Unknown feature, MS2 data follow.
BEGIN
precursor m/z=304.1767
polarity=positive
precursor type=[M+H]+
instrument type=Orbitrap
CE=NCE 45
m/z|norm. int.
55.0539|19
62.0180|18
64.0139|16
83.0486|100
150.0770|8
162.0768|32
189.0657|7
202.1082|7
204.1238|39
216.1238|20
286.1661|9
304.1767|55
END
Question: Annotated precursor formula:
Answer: C15H22N5O2+
Question: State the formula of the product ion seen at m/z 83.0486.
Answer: C5H7O+
Question: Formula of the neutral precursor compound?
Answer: C15H21N5O2
Question: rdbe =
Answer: 8
Question: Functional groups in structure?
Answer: aniline nitrogen; morpholine; pyrazole; pyrimidine
Question: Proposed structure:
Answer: Cn1ncc2c(N3CC(C)(C)OC4(CCOC4)C3)ncnc21
